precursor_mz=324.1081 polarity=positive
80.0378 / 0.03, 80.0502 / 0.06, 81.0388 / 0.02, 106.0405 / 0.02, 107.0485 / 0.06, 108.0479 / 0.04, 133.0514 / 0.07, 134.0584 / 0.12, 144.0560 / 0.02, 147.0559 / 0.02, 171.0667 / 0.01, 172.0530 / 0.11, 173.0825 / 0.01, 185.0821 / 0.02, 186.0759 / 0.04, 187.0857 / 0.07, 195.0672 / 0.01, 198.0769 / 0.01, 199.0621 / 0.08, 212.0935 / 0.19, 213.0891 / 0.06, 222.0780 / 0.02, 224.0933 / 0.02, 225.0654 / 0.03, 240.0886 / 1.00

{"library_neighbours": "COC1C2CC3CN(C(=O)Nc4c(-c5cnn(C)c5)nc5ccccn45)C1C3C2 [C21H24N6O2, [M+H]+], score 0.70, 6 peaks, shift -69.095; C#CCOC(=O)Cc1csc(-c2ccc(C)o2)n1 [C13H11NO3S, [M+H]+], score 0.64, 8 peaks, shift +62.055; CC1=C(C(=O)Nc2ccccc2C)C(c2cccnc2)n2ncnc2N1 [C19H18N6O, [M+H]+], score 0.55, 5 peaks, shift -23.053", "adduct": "[M+H]+", "candidate_formulas": "C14H12F3N5O (+4.4 ppm), C11H22ClF3NO2P (-6.4 ppm), C15H18ClN3O3 (-8.8 ppm), C12H21NO7S (-9.4 ppm); 55 CHNOPSFCl formulas within 10 ppm", "formula": "C14H12F3N5O", "fragments": "240.0886 C12H10N5O+, 212.0935 C11H10N5+, 133.0514 C6H5N4+", "groups": "aniline nitrogen; benzene ring; imidazole; pyrimidine; trifluoromethyl", "smiles": "Cn1cnc2c(Nc3cccc(OCC(F)(F)F)c3)ncnc21", "instrument": "Bruker timsTOF Pro 2", "collision_energy": "60 eV"}
